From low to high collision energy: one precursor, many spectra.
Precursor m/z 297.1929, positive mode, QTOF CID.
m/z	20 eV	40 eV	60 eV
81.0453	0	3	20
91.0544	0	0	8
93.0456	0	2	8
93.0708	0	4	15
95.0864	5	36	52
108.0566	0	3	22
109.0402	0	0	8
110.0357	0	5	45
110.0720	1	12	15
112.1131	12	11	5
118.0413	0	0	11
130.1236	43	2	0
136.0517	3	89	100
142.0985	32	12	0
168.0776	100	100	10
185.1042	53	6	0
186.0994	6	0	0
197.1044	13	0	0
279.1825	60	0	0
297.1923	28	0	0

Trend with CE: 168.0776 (C7H10N3O2+) dominant early, 136.0517 (C6H6N3O+) dominant late.
adduct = [M+H]+
formula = C14H24N4O3
smiles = COCCn1ccc(NC(=O)NCC2CCCCC2O)n1
